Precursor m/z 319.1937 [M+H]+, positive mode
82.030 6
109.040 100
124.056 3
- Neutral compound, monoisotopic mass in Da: 318.1856
- Formulas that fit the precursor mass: C17H23FN4O (+2.6 ppm), C17H26N4S (-4.4 ppm), C10H20F2N10 (+7.5 ppm); 17 CHNOPSFCl formulas within 10 ppm
- Determine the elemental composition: C17H23FN4O
- What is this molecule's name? N-[(1R)-1-(5-fluoropyridin-2-yl)ethyl]-5-methyl-1-(pentan-3-yl)-1H-pyrazole-4-carboxamide
- Assigned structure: CCC(CC)n1ncc(C(=O)NC(C)c2ccc(F)cn2)c1C
- Which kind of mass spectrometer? Bruker timsTOF Pro 2
- Which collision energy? 60 eV
- Collision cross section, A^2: 180.1
